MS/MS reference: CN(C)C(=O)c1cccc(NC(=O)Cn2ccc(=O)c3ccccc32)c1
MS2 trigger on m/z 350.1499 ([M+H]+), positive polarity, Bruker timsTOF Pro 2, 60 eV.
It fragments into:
104.050 → 100 | 106.066 → 23 | 130.066 → 49 | 132.045 → 79 | 146.061 → 87 | 158.060 → 63 | 159.068 → 30 | 204.081 → 26
Collision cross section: 173.8
